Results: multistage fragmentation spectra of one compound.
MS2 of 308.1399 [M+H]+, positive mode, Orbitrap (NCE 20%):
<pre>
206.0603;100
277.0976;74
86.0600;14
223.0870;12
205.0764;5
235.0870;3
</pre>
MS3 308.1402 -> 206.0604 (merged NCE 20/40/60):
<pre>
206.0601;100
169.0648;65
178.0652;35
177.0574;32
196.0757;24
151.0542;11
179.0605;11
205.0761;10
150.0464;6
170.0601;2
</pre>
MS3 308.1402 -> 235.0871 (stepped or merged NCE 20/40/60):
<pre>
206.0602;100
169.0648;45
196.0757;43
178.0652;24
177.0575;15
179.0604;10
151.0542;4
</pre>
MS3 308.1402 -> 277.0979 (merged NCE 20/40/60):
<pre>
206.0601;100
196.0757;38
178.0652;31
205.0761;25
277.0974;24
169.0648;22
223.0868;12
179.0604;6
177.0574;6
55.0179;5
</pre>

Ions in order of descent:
C18H18N3O2+ -(C4H10N2O)-> C14H8NO+
C18H18N3O2+ -(C3H7NO)-> C15H11N2O+
C18H18N3O2+ -(CH5N)-> C17H13N2O2+
Q: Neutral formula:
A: C18H17N3O2
Q: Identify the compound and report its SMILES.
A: O=C(NCCC(=O)NC)c1ccccc1-c1ccccc1C#N
